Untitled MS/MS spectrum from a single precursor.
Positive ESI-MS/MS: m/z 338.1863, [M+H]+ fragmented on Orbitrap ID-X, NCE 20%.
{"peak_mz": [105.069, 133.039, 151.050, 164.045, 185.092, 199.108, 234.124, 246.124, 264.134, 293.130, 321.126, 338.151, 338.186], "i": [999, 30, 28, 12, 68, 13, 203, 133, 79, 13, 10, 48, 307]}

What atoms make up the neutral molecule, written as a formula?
C20H23N3O2
Suggested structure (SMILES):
Cc1ccc(Cn2c(=O)n(CCC(C)C)c(=O)c3cccnc32)cc1
